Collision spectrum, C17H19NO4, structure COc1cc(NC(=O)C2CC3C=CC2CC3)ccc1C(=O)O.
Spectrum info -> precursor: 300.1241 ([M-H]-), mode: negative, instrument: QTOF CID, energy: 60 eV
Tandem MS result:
peakList = {91.0188: (6, "C6H3O-"), 107.0382: (61, "C6H5NO-"), 122.0608: (20, "C7H8NO-"), 132.0456: (4, "C8H6NO-"), 134.0246: (100, "C7H4NO2-"), 146.0247: (3, "C8H4NO2-"), 151.0270: (3, "C7H5NO3-"), 160.0405: (64, "C9H6NO2-"), 176.0719: (12, "C10H10NO2-"), 178.0156: (19, "C8H4NO4-"), 204.0308: (6, "C10H6NO4-")}
CCS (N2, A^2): 177.2
